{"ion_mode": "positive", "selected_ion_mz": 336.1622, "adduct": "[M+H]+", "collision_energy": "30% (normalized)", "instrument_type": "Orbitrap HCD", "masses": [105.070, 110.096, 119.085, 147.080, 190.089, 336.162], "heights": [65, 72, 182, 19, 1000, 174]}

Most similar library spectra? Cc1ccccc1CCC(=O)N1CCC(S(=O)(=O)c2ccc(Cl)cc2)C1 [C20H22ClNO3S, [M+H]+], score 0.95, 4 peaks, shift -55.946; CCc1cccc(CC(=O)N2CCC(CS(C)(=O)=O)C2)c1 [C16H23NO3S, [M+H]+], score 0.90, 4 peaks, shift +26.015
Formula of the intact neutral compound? C18H25NO3S
Report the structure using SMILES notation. Cc1ccccc1CCC(=O)N1C2CCC1CC(S(C)(=O)=O)C2
